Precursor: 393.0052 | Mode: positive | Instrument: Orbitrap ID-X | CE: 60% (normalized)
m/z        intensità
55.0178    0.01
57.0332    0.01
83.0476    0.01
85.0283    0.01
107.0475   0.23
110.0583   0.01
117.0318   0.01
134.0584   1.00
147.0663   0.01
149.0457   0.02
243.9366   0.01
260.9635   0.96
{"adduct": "[M+H]+", "formula": "C11H13IN4O4", "groups": "alcohol; pyrimidine", "smiles": "n1cnc(N)c2c(I)cn(C3OC(CO)C(O)C3O)c12", "name": "5-Iodotubercidin"}
